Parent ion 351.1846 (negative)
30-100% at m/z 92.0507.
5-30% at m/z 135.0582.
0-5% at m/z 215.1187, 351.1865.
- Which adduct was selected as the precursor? [M-H]-
- Formula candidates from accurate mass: C20H24N4O2 (+5.5 ppm), C25H24N2 (-5.9 ppm), C10H28N10S2 (-6.0 ppm), C12H28N6O4S (+7.4 ppm); 41 CHNOPSFCl formulas within 10 ppm
- Suggest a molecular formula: C20H24N4O2
- Proposed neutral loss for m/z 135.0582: C13H16N2O
- Compound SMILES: Cc1ccncc1C(=O)NCCC1CCN(C(=O)c2cnccc2C)C1
- MS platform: Bruker timsTOF Pro 2
- Energy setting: 40 eV
- CCS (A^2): 183.2
